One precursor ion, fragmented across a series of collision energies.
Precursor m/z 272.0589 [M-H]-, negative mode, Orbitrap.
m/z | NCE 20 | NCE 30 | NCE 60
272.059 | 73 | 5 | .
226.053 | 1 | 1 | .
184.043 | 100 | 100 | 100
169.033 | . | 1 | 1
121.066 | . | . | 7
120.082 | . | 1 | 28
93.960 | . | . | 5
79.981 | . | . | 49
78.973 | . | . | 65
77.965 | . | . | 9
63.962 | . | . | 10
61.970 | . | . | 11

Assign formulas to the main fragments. 184.043 C8H10NO2S-, 79.981 H2NO2S-, 78.973 HNO2S-, 63.962 O2S-, 61.970 NOS-. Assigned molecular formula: C11H15NO5S. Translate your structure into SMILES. Cc1ccc(S(=O)(=O)NCC(O)C(=O)O)c(C)c1.
